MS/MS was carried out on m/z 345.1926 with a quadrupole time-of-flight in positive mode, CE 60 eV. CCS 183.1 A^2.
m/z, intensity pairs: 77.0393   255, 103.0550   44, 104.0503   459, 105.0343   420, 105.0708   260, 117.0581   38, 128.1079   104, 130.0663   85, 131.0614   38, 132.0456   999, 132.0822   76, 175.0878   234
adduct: [M+H]+
formula: C18H24N4O3
smiles: Cc1noc(-c2ccccc2)c1NC(=O)NCCN1CCOC(C)C1
